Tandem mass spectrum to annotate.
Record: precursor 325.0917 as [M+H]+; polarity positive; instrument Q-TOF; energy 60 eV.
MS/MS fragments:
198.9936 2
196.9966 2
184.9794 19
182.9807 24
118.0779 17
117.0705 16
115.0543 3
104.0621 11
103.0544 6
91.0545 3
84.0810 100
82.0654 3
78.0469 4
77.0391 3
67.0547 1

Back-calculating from [M+H]+, 325.0917 - 1.0073 yields a neutral mass of 324.0844 Da.
Allowing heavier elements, C15H21BrN2O fits at +2.2 ppm (RDBE 6).
MS2 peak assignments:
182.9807 C8H8Br+, loss of C7H14N2O
118.0779 C9H10+, loss of C6H12BrN2O
117.0705 C9H9+, loss of C6H13BrN2O
115.0543 C9H7+, loss of C6H15BrN2O
104.0621 C8H8+, loss of C7H14BrN2O
103.0544 C8H7+, loss of C7H15BrN2O
84.0810 C5H10N+, loss of C10H12BrNO; tetrahydropyridinium (piperidine type)
82.0654 C5H8N+, loss of C10H14BrNO
Fragment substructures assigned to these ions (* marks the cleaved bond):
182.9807 *Cc1ccc(Br)c(C)c1
118.0779 *CCc1ccc(*)c(C)c1
117.0705 *CCc1ccc(*)c(C)c1
115.0543 *CCc1ccc(*)c(C)c1
The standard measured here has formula C15H21BrN2O and structure C(Cc1ccc(Br)c(C)c1)C(=O)N1CCCC(N)C1.
